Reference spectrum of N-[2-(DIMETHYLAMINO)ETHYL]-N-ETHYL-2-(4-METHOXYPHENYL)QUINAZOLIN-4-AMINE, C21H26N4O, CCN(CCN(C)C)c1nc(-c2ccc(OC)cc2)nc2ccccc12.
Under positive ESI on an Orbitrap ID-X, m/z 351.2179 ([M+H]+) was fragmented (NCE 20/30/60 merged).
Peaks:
44.0495(5)
70.0650(6)
72.0806(100)
149.0597(3)
237.1023(16)
262.1342(12)
263.1418(4)
276.1136(11)
278.1295(3)
291.1370(12)
306.1601(73)
351.2178(63)
